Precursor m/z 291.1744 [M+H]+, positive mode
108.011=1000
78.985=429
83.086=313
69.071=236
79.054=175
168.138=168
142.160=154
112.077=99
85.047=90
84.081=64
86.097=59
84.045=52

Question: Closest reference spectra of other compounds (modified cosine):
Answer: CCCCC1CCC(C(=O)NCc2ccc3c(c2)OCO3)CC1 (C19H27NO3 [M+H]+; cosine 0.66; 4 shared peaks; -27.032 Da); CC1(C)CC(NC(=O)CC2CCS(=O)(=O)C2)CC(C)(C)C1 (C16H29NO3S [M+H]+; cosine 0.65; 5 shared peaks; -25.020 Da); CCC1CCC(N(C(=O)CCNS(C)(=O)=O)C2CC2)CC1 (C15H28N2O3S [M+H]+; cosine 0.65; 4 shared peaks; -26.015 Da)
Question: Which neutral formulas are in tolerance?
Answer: C21H22O (+0.2 ppm), C13H26N2O3S (+2.4 ppm), C18H23FO2 (-3.7 ppm), C16H22F4 (+4.7 ppm), C14H27O4P (+8.4 ppm); 13 CHNOPSFCl formulas within 10 ppm
Question: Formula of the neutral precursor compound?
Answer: C13H26N2O3S
Question: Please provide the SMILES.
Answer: C1CC(CC(C)(C)C)N(C(=O)CCNS(C)(=O)=O)C1
Question: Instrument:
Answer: Bruker timsTOF Pro 2
Question: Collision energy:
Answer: 60 eV
Question: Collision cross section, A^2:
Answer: 168.3
